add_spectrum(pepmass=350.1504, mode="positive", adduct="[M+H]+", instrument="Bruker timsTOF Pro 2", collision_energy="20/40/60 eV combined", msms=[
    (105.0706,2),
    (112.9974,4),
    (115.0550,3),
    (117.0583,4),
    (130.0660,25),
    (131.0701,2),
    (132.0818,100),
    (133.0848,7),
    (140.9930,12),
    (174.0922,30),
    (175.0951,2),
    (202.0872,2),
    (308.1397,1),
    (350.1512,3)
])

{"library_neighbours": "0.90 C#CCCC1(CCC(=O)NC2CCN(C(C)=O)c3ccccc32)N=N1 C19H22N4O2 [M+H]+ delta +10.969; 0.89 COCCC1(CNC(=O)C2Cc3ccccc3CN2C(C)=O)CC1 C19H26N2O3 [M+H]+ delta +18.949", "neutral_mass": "349.1426", "candidate_formulas": "C20H19N3O3 (+1.4 ppm), C14H25Cl2N5O (-1.4 ppm), C9H21F2N5O7 (+6.4 ppm); 64 CHNOPSFCl formulas within 10 ppm", "formula": "C20H19N3O3", "smiles": "COc1cccc(-c2noc(C3Cc4ccccc4CN3C(C)=O)n2)c1"}
